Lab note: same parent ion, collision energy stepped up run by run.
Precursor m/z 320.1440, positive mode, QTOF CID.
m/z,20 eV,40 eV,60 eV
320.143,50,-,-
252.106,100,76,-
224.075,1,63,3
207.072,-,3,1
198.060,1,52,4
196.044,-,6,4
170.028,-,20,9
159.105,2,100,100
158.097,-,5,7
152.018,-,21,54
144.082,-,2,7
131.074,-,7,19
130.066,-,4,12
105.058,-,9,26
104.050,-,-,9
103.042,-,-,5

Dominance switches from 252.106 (C13H18NO2S+) to 159.105 (C11H13N+) across the collision energy range.
Adduct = [M+H]+
Formula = C16H21N3O2S
Name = 1-[4-(ethanesulfonyl)phenyl]-4-(1H-imidazol-1-yl)piperidine
Smiles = CCS(=O)(=O)c1ccc(N2CCC(n3ccnc3)CC2)cc1
